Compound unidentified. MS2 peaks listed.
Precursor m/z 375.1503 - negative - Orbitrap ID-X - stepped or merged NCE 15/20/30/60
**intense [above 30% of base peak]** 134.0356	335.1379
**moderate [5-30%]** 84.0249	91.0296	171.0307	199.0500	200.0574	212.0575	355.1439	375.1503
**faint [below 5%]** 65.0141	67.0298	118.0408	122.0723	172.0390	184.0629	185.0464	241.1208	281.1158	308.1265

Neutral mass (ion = [M-H]-): 375.1503 + 1.0073 = 376.1576 Da.
Accurate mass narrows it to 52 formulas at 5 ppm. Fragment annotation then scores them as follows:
C13H27F2N2O6P +0.3 ppm, 48%
C10H26ClFN8O2S +1.0 ppm, 49%
C16H18F2N8O +1.1 ppm, 65%
C13H19F3N8O2 -1.9 ppm, 48%
C16H26F2N4S2 +2.3 ppm, 51%
Note: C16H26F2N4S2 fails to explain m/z 134.0356, but C16H18F2N8O accounts for it as C6H4N3O-.
Selected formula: C16H18F2N8O (error +1.1 ppm, RDBE 11).
Observed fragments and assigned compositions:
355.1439 C16H16FN8O-, loss of hydrogen fluoride (FH)
335.1379 C16H15N8O-, loss of F2H2
212.0575 C10H6N5O-, loss of C6H11F2N3
200.0574 C9H6N5O-, loss of C7H11F2N3
134.0356 C6H4N3O-, loss of C10H13F2N5
Interpreted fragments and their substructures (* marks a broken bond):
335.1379 *C(*)Cn1nccc1C(=O)Nc1cnn(Cc2nnc3n2CCCC3)c1
200.0574 *Cn1cc(NC(=O)c2ccnn2C*)cn1
Structure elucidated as O=C(Nc1cnn(Cc2nnc3n2CCCC3)c1)c1ccnn1CC(F)F; its formula is C16H18F2N8O.
